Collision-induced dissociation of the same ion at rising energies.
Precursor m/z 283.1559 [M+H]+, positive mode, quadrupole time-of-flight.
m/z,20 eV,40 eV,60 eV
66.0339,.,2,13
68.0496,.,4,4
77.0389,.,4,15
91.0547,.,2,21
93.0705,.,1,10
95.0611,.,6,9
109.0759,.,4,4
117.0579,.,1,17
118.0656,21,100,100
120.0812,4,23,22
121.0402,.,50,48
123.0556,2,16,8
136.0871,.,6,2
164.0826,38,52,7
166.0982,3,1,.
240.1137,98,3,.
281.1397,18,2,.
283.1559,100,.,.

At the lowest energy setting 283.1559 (C16H19N4O+) is the base peak; at the highest, 118.0656 (C8H8N+) is.
1. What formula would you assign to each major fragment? 240.1137 C14H14N3O+, 164.0826 C8H10N3O+, 123.0556 C6H7N2O+, 121.0402 C6H5N2O+, 120.0812 C8H10N+, 118.0656 C8H8N+, 117.0579 C8H7N+, 93.0705 C7H9+
2. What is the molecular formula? C16H18N4O
3. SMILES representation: CN1CCc2[nH]nc(C(=O)N3Cc4ccccc4C3)c2C1
4. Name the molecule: 2-{5-methyl-1H,4H,5H,6H,7H-pyrazolo[4,3-c]pyridine-3-carbonyl}-2,3-dihydro-1H-isoindole
